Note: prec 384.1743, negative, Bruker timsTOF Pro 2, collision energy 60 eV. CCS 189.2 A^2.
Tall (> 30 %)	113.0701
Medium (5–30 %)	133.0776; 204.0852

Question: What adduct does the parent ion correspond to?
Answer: [M+HCOO]-
Question: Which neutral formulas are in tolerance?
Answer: C17H23F2N3O2 (+0.8 ppm), C22H26ClN (+2.1 ppm), C20H25N3S (-2.4 ppm), C15H28F2NO3P (-4.1 ppm); 32 CHNOPSFCl formulas within 10 ppm
Question: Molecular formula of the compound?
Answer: C17H23F2N3O2
Question: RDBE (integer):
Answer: 7
Question: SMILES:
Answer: CC(NC(=O)NCC1(c2ccc(F)cc2)CCC1)C(=O)NCCF
